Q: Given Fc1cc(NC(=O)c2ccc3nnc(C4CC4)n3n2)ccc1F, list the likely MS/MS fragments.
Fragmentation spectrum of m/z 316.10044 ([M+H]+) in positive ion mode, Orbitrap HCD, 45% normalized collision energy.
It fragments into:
| Peak m/z | Abund |
| :--- | :--- |
| 56.04935 | 0.05 |
| 79.02890 | 0.04 |
| 83.06020 | 0.04 |
| 94.03982 | 0.02 |
| 95.04764 | 0.02 |
| 105.04457 | 0.04 |
| 121.05083 | 0.02 |
| 128.03055 | 1.00 |
| 151.06140 | 0.08 |
| 156.02550 | 0.32 |
| 161.08218 | 0.74 |
| 316.10111 | 0.05 |
